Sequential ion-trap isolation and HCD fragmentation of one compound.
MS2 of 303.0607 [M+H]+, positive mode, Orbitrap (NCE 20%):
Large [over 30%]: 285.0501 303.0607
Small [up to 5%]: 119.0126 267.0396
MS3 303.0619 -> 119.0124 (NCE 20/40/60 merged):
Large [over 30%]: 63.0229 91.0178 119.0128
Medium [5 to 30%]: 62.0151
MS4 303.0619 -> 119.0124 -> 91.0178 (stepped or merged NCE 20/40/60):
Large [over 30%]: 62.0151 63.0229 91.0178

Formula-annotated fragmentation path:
C14H11N2O6+ -(C7H8N2O4)-> C7H3O2+ -(CO)-> C6H3O+
FORMULA	C14H10N2O6
CLASS	Organoheterocyclic compounds > Azobenzenes
SMILES	C(=O)(O)c1cc(N=Nc2ccc(O)c(C(=O)O)c2)ccc1O
NAME	Olsalazine
